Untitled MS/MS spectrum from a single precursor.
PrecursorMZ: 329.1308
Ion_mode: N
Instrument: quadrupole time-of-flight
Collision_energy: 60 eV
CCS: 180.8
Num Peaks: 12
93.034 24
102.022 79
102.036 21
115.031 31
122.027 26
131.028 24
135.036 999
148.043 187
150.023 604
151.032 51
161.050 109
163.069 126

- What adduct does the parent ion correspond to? [M-H]-
- Provide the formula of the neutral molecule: C18H19FN2O3
- Structural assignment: COc1cccc(C(=O)Nc2ccc(F)cc2NC2CC2)c1OC
